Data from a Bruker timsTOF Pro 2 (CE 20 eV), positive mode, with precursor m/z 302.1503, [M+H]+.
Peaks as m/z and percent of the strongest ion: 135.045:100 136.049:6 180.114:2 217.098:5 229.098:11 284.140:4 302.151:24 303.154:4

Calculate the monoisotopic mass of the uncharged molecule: 301.1426. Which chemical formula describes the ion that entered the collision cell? C16H20N3O3+. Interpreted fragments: 284.140 C16H18N3O2+; 229.098 C13H13N2O2+; 135.045 C8H7O2+. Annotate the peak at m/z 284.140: C16H18N3O2+. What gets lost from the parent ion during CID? H2O (water) to 284.140. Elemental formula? C16H19N3O3. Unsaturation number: 9. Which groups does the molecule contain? secondary amine; benzene ring; pyrazole. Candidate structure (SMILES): Cn1nccc1C1OCCC1NCc1cccc2c1OCO2.
